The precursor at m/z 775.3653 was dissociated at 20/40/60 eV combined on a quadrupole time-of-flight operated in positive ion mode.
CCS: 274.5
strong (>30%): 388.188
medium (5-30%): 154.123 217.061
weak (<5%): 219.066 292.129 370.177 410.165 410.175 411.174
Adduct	[2M+H]+
Formula	C20H25N3O5
Fragments	388.188 C20H26N3O5+, 217.061 C11H9N2O3+, 154.123 C9H16NO+
Smiles	Cc1nc(COc2cccc(C(=O)N3CC(C)OC4(CCOCC4)C3)c2)no1
